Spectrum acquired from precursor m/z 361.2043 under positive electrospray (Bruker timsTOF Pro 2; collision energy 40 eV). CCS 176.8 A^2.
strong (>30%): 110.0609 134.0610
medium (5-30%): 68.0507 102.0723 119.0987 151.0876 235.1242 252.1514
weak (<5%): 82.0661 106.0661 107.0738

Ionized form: [M+H]+. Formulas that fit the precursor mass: C19H25FN4O2 (+2.4 ppm), C19H34ClO2P (-4.1 ppm), C9H29FN10S2 (-8.8 ppm); 51 CHNOPSFCl formulas within 10 ppm. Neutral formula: C19H25FN4O2. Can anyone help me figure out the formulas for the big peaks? 252.1514 C13H19FN3O+; 235.1242 C13H16FN2O+; 119.0987 C5H12FN2+; 102.0723 C5H9FN+; 68.0507 C4H6N+. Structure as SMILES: Cc1ccc(CC(=O)NCC2CC(F)CN2Cc2c(C)noc2C)cn1.
